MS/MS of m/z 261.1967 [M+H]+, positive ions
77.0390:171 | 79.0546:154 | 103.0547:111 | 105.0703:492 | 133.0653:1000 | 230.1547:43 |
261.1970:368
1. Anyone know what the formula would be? C16H24N2O
2. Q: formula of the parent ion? C16H25N2O+
3. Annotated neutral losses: CH5N (methylamine) to 230.1547
4. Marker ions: 77.0390 = phenyl
5. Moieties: amide, secondary amine, benzene ring, piperidine
6. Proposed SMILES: CNCC1CCCN(C(=O)c2ccc(C)cc2C)C1
7. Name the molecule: {[1-(2,4-dimethylbenzoyl)piperidin-3-yl]methyl}(methyl)amine
8. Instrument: Bruker timsTOF Pro 2
9. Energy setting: stepped 20/40/60 eV
10. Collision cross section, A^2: 163.4
